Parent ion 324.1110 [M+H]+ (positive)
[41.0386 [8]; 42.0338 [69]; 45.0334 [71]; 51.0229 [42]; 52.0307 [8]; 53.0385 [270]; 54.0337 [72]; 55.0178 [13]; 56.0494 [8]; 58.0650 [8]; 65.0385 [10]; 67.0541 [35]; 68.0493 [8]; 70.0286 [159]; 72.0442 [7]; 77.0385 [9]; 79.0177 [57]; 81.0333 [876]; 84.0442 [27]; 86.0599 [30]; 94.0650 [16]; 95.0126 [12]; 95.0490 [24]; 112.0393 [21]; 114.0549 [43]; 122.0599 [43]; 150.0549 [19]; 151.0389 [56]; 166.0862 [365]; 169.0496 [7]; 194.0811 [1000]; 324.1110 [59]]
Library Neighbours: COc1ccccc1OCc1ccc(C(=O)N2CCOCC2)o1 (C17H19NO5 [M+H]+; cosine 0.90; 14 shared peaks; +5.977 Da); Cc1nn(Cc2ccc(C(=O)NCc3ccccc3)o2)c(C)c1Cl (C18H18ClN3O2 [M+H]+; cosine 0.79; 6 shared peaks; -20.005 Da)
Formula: C15H18ClN3O3
Precursor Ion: C15H19ClN3O3+
Smiles: Cc1nn(Cc2ccc(C(=O)N3CCOCC3)o2)c(C)c1Cl
Instrument: Orbitrap ID-X, MSn scans merged into one pseudo-MS2
Collision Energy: NCE 15/20/40/60 merged
